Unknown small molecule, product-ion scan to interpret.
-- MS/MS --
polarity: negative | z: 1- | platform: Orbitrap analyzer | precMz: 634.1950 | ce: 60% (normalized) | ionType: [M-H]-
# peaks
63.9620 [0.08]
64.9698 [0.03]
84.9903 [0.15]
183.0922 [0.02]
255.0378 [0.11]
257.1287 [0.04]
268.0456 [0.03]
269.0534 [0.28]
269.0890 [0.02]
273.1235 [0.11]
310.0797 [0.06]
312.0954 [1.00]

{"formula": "C29H32F3N5O6S", "groups": "lactam; imide; sulfonamide; urea; benzene ring; piperidine; trifluoromethyl", "smiles": "Cc1cc(N2C(=O)NC(=O)C2(C)C)cc(C)c1CCS(=O)(=O)N1CCC2(CC1)N=C(c1ccc(OC(F)(F)F)cc1)NC2=O"}
